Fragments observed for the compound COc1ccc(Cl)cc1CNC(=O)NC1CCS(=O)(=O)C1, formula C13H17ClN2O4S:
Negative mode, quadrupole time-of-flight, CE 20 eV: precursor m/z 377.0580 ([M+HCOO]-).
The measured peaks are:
(78.9861, 0.12) CH3O2S-
(181.0172, 0.10) C8H6ClN2O-
(213.0434, 0.46) C9H10ClN2O2-
(331.0529, 1.00) C13H16ClN2O4S-
CCS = 185.6
